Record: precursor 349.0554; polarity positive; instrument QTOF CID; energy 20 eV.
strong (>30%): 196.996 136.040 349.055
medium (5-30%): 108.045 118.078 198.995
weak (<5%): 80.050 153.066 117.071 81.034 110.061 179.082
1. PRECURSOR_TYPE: [M+H]+
2. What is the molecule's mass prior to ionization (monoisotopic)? 348.0473
3. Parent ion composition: C16H18BrN2O2+
4. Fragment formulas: 196.996 C9H10Br+, 136.040 C7H6NO2+, 108.045 C6H6NO+
5. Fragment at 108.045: C6H6NO+
6. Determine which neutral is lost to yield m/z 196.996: C7H8N2O2
7. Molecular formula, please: C16H17BrN2O2
8. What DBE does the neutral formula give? 9
9. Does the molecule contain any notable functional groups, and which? amide, benzene ring, aryl bromide
10. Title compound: N-[2-(3-bromo-2-methylphenyl)ethyl]-4-cyclopropyl-1,3-oxazole-5-carboxamide
11. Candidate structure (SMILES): Cc1c(Br)cccc1CCNC(=O)c1ocnc1C1CC1
